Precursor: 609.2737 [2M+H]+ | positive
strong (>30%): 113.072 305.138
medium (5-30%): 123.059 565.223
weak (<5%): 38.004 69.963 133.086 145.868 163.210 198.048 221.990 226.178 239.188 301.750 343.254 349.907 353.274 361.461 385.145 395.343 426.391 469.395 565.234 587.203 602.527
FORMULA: C15H17FN4O2
GROUPS: lactam; tertiary amine; benzene ring; piperazine; aryl fluoride
SMILES: C1(=O)CN(Cc2nc(Cc3ccc(F)cc3C)no2)CCN1
NAME: 4-({3-[(4-fluoro-2-methylphenyl)methyl]-1,2,4-oxadiazol-5-yl}methyl)piperazin-2-one
INSTRUMENT: Bruker timsTOF Pro 2
COLLISION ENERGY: 20/40/60 eV combined
CCS: 221.6
